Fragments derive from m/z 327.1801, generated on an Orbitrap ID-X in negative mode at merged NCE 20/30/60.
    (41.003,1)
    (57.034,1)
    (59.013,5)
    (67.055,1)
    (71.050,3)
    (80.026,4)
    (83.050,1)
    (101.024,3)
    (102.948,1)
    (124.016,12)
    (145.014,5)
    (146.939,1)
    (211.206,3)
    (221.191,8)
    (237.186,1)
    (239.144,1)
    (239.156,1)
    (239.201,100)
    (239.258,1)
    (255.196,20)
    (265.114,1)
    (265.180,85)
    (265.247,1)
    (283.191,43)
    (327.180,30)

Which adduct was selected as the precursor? [M-H]-
Possible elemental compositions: C18H29FO2S (+0.4 ppm), C10H25FN6O5 (+1.0 ppm), C15H30F2O3S (-3.0 ppm), C17H28O6 (-3.7 ppm); 15 CHNOPSFCl formulas within 5 ppm
Deduce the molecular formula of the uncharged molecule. C17H28O6
Peak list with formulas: 283.191 C16H27O4-, 265.180 C16H25O3-, 239.201 C15H27O2-
Diagnostic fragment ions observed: 59.013 = acetate or sugar cross-ring ion
Can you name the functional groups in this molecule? carboxylic acid, lactone, long alkyl chain
Title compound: Spiculisporic acid
Tentative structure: C(=O)(O)C1(C(CCCCCCCCCC)C(=O)O)CCC(=O)O1
